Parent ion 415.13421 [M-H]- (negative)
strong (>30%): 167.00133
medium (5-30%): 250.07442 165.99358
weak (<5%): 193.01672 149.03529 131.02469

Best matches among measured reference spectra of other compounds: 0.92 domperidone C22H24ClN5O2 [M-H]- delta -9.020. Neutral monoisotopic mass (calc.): 416.1415. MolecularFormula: C21H22ClFN4O2. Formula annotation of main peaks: 250.07442 C12H13ClN3O-, 165.99358 C7H3ClN2O-, 131.02469 C7H3N2O-. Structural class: Benzenoids > Benzene and substituted derivatives > Benzoic acids and derivatives. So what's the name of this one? Halopemide. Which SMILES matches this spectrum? O=C(NCCN1CCC(n2c(=O)[nH]c3cc(Cl)ccc32)CC1)c1ccc(F)cc1. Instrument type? Orbitrap ID-X. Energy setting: NCE 60.
